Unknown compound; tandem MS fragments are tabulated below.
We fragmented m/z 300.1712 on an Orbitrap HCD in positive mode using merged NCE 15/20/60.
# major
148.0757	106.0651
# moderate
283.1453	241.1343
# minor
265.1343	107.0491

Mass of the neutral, [M+NH4]+ basis: 300.1712 - 18.0338 = 282.1374 Da
Neutral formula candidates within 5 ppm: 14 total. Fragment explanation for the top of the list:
C17H18N2O2 +1.9 ppm, 99%
C14H19FN2O3 -2.1 ppm, 99%
C15H23O3P -3.9 ppm, 86%
Result: C17H18N2O2 (+1.9 ppm, RDBE 10). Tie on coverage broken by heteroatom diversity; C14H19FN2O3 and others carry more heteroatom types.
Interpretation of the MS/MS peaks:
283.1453 C17H19N2O2+, loss of ammonia from the adduct (H3N)
241.1343 C15H17N2O+, loss of C2H5NO
148.0757 C9H10NO+, loss of C8H12N2O
106.0651 C7H8N+, loss of C10H14N2O2
The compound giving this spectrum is 4',4''-Methylenebis(acetanilide), C17H18N2O2, SMILES c1(NC(C)=O)ccc(Cc2ccc(NC(C)=O)cc2)cc1.
Heads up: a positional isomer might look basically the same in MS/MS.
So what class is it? Diphenylmethanes
